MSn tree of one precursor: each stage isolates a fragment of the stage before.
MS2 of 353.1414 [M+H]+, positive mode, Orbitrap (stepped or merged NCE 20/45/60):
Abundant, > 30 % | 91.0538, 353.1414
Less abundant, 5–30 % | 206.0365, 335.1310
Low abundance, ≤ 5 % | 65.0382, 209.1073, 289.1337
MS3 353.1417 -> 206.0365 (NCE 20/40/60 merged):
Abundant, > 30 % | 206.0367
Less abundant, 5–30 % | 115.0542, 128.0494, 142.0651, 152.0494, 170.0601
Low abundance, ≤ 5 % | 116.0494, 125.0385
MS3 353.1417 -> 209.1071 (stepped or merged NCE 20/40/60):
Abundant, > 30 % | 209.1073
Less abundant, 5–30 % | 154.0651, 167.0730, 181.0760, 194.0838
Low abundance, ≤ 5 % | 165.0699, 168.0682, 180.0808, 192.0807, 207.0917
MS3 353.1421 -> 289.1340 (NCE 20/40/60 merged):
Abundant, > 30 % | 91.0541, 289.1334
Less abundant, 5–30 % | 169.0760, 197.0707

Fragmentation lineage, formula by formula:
C21H22ClN2O+ -(C10H13N)-> C11H9ClNO+
C21H22ClN2O+ -(C7H9ClO)-> C14H13N2+
C21H22ClN2O+ -(C2H5Cl)-> C19H17N2O+
Formula	C21H21ClN2O
Smiles	OC1(c2cc3ccccc3nc2Cl)CCN(Cc2ccccc2)CC1
